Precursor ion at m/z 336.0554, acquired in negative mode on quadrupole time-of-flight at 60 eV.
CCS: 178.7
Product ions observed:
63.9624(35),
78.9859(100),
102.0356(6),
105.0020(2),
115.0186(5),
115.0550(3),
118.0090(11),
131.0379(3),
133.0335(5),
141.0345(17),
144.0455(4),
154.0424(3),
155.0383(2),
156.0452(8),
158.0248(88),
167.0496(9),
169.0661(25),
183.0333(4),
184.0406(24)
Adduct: [M-H]-
Fragments: 158.0248 C9H4NO2-, 78.9859 CH3O2S-, 63.9624 O2S-
Formula: C15H15NO6S
Groups: carboxylic acid; amide; sulfone; benzene ring; furan
Smiles: CS(=O)(=O)C1(C(=O)Nc2ccc3oc(C(=O)O)cc3c2)CCC1
